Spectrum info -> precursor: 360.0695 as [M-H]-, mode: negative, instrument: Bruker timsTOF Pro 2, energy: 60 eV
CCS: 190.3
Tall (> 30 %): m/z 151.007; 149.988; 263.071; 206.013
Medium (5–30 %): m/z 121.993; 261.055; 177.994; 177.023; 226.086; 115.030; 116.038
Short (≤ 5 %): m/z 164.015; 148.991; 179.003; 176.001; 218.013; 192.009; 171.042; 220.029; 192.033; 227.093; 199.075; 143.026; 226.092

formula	C16H16ClN5OS
smiles	O=C(c1n[nH]c2ccc(Cl)cc12)N1CCN(Cc2cscn2)CC1
name	5-chloro-3-{4-[(1,3-thiazol-4-yl)methyl]piperazine-1-carbonyl}-1H-indazole
